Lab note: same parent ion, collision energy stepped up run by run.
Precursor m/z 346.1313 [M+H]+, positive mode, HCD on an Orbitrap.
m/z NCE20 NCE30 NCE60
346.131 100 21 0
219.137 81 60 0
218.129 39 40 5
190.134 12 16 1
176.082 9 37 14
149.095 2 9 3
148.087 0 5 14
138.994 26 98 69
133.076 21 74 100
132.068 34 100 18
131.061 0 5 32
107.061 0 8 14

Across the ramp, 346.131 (C18H21ClN3O2+) is the base peak at the low end and 133.076 (C8H9N2+) at the high end.
Peak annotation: 218.129 C12H16N3O+, 190.134 C11H16N3+, 176.082 C9H10N3O+, 148.087 C8H10N3+, 133.076 C8H9N2+, 132.068 C8H8N2+, 131.061 C8H7N2+, 107.061 C6H7N2+
Identify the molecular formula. C18H20ClN3O2
What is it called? 2-(4-chlorophenoxy)-2-methyl-N-[1-(pyridin-2-yl)azetidin-3-yl]propanamide
Deduced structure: CC(C)(Oc1ccc(Cl)cc1)C(=O)NC1CN(c2ccccn2)C1
